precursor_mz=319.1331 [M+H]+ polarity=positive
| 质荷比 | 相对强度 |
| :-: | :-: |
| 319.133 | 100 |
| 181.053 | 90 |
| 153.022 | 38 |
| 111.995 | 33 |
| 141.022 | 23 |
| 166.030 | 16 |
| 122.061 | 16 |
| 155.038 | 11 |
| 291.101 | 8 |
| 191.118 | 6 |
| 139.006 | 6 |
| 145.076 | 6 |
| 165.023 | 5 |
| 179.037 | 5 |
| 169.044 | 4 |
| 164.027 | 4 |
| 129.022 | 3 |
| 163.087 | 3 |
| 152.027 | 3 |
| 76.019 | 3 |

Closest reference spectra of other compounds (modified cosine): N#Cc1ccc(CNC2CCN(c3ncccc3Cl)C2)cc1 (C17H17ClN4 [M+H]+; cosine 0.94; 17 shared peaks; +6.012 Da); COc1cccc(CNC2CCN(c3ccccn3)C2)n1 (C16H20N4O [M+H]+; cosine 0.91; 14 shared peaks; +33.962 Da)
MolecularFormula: C16H19ClN4O
Elemental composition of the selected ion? C16H20ClN4O+
Candidate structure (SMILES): c1ccc(Cl)c(N2CCC(NCc3cccc(OC)n3)C2)n1
Instrument: Bruker timsTOF Pro 2
CE: 20/40/60 eV combined
